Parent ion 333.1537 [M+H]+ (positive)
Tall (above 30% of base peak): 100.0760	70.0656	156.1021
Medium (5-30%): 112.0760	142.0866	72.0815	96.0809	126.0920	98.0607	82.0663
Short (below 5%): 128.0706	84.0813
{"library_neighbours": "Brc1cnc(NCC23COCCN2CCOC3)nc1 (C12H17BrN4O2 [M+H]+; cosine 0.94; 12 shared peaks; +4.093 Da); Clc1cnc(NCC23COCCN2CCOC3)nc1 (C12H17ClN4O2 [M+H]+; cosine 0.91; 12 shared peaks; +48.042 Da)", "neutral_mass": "332.1460", "formula": "C14H19F3N4O2", "precursor_ion": "C14H20F3N4O2+", "groups": "tertiary amine, morpholine, pyrimidine, trifluoromethyl", "smiles": "Cc1cc(C(F)(F)F)nc(NCC23COCCN2CCOC3)n1", "instrument": "Bruker timsTOF Pro 2", "collision_energy": "60 eV", "ccs": "164.8"}
